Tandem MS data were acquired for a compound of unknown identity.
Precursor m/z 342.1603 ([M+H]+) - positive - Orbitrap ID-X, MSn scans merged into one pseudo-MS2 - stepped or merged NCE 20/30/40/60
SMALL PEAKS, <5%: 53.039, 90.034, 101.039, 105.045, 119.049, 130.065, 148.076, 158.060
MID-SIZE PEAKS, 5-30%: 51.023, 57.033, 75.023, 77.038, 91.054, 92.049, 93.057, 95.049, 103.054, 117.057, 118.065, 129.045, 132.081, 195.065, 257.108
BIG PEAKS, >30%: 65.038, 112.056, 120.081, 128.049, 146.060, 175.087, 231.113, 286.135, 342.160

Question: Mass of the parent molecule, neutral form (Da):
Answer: 341.1540
Question: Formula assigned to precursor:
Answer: C19H21FN3O2+
Question: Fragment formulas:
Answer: 231.113 C13H15N2O2+; 146.060 C9H8NO+; 112.056 C6H7FN+
Question: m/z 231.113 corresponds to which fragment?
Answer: C13H15N2O2+
Question: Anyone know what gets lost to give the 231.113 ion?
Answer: C6H6FN
Question: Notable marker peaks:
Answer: 91.054 = benzyl/tropylium; 77.038 = phenyl
Question: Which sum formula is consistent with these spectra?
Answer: C19H20FN3O2
Question: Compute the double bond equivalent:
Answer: 11
Question: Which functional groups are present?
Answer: amide, urea, benzene ring, aryl fluoride
Question: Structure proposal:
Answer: CCC(=O)N1CCc2ccc(NC(=O)Nc3ccccc3F)cc2C1
